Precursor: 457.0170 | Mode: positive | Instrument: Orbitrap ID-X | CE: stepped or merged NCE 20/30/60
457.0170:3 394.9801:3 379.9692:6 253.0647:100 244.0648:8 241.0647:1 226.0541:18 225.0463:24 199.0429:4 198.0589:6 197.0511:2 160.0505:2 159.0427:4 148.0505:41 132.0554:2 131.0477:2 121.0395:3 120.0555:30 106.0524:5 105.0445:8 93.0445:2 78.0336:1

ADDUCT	[M+H]+
NEUTRAL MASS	456.0095
FORMULA	C16H14FIN4O3
FRAGMENTS	379.9692 C14H8FIN3O+; 159.0427 C8H5N3O+; 148.0505 C7H6N3O+
SMILES	O=C(NOCCO)c1ccc2cncn2c1Nc1ccc(I)cc1F
